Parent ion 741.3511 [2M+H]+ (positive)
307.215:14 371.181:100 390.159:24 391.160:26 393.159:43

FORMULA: C18H27FN2O3S
INSTRUMENT: Bruker timsTOF Pro 2
COLLISION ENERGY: 20 eV
CCS: 258.5
